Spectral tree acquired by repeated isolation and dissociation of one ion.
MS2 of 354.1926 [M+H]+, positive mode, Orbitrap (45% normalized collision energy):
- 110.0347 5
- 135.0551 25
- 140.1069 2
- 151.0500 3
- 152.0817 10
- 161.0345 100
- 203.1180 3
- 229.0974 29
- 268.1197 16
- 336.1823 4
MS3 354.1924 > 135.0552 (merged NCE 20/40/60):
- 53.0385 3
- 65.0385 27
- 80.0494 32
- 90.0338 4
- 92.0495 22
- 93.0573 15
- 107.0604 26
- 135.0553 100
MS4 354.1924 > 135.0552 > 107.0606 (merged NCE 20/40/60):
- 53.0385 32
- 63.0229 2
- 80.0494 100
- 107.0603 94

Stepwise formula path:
C19H24N5O2+ -(C12H17N3O)-> C7H7N2O+ -(CO)-> C6H7N2+
{"formula": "C19H23N5O2", "smiles": "CC(C)c1cc(NC(=O)c2ccc3c(c2)[nH]c(=O)n3C2CCCC2)n[nH]1"}
